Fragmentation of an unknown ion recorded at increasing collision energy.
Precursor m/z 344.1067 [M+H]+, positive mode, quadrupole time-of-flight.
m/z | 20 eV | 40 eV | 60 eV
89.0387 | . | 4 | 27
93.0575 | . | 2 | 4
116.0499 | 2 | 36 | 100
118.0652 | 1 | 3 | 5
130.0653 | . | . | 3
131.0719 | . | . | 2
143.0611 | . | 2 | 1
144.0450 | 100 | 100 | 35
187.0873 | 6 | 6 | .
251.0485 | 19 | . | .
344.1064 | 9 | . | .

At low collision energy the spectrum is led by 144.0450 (C9H6NO+); at high energy, 116.0499 (C8H6N+) takes over.
1. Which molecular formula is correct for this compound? C17H17N3O3S
2. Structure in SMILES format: O=C(NCCS(=O)(=O)Nc1ccccc1)c1cc2ccccn2c1
